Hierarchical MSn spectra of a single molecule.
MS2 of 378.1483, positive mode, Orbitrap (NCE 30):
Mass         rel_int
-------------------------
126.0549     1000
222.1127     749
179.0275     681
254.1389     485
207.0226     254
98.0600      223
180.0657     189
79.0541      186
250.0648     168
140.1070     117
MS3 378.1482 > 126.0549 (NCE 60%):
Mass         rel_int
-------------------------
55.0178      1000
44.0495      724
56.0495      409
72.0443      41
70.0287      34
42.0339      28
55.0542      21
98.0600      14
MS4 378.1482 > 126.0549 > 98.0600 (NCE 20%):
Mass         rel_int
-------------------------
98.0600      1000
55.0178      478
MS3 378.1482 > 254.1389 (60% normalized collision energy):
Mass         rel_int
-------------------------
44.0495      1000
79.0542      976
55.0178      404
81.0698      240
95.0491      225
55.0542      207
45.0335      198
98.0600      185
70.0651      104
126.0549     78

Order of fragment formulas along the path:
C18H24N3O4S+ -(C12H16N2O2S)-> C6H8NO2+ -(CO)-> C5H8NO+
1. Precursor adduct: [M+H]+
2. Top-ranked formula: C18H23N3O4S
3. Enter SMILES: COC1CCC2OCCN(C(=O)CCc3nc(-c4cccs4)no3)C2C1
